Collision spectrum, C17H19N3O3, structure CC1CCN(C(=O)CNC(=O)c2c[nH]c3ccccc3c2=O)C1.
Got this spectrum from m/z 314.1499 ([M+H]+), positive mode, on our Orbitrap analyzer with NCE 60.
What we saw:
86.097   0.107 = C5H12N+
116.050   0.052 = C8H6N+
128.050   0.023 = C9H6N+
144.045   0.071 = C9H6NO+
172.040   0.052 = C10H6NO2+
190.051   1.000
